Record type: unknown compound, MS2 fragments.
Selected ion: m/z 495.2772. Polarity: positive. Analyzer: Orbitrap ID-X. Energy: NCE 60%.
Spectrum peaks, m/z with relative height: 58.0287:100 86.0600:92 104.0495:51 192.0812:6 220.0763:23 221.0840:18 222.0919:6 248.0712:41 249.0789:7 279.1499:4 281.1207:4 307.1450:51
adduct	[M+H]+
formula	C31H34N4O2
smiles	CCN(C)C(=O)c1ccc2c(C(=Nc3ccc(CN4CCCCC4)cc3)c3ccccc3)c(O)[nH]c2c1
